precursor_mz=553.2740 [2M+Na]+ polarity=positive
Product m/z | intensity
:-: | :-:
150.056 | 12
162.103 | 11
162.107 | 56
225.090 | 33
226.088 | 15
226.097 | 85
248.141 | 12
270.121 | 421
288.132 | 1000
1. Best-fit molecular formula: C13H19N3O3
2. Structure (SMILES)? COCC1(C(N)=O)CCCN1C(=O)c1ccn(C)c1
3. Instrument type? Bruker timsTOF Pro 2
4. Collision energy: 60 eV
5. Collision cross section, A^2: 231.5
